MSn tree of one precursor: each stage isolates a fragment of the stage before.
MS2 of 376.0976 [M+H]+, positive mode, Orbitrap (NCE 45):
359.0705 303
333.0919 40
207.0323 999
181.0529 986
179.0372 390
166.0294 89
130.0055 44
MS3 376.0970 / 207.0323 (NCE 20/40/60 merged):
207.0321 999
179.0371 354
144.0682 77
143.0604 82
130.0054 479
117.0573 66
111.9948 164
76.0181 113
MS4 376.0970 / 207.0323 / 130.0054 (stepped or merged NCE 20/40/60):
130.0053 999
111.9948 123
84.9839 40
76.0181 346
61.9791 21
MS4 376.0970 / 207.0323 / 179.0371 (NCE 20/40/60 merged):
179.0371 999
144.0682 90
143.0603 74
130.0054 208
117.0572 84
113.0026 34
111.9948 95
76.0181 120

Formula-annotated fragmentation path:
C17H16ClFN5O2+, minus C7H8FN3O gives C10H8ClN2O+, minus CO gives C9H8ClN2+
Best-fit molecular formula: C17H15ClFN5O2. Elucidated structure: CCc1nc2ccc(Cl)cn2c1C(=O)Nc1ccc(F)c(NC(N)=O)c1.
